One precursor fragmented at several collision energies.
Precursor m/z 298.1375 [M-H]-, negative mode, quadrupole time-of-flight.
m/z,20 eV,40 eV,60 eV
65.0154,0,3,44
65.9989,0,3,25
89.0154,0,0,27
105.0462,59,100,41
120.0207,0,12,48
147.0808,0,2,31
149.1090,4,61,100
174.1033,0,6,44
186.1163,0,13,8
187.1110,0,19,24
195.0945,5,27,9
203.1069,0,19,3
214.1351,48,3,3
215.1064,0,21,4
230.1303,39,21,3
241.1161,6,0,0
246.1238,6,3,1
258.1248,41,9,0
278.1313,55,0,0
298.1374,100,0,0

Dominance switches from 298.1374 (C14H18F2N3O2-) to 149.1090 (C9H13N2-) across the collision energy range.
{"fragments": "278.1313 C14H17FN3O2-; 258.1248 C14H16N3O2-; 230.1303 C13H16N3O-; 214.1351 C13H16N3-; 174.1033 C10H12N3-; 149.1090 C9H13N2-; 120.0207 C5H2N3O-; 105.0462 C6H5N2-", "formula": "C14H19F2N3O2", "smiles": "O=C(c1cc(C2CCCCC2)n[nH]1)N1CC(O)(C(F)F)C1", "name": "1-(3-cyclohexyl-1H-pyrazole-5-carbonyl)-3-(difluoromethyl)azetidin-3-ol"}
